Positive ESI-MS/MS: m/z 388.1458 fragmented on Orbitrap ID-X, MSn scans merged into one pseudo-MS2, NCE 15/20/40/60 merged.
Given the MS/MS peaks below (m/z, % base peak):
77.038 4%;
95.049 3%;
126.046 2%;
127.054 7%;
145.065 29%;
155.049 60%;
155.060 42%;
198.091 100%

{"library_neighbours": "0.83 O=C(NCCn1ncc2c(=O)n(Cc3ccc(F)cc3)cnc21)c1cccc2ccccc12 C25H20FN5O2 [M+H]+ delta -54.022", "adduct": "[M+H]+", "candidate_formulas": "C23H18FN3O2 (+0.6 ppm), C14H21N5O8 (-1.3 ppm), C11H27ClN7O2PS (+3.1 ppm), C13H24F2N3O6P (+3.7 ppm); 57 CHNOPSFCl formulas within 5 ppm", "formula": "C23H18FN3O2", "fragments": "198.091 C13H12NO+, 155.060 C10H7N2+, 155.049 C11H7O+, 127.054 C10H7+, 77.038 C6H5+", "diagnostic_ions": "77.038 = phenyl", "smiles": "O=C(NCCOc1ccc(-c2ccc(F)cc2)nn1)c1ccc2ccccc2c1"}
